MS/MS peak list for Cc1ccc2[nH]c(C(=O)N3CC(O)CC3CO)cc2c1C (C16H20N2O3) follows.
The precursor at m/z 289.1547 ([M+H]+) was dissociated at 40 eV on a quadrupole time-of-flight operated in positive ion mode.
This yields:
# DOMINANT (> 30 %)
144.081 [C10H10N+], 172.076 [C11H10NO+]
# INTERMEDIATE (5–30 %)
100.076 [C5H10NO+], 117.070, 118.087 [C5H12NO2+]
# MINOR (≤ 5 %)
82.065 [C5H8N+]
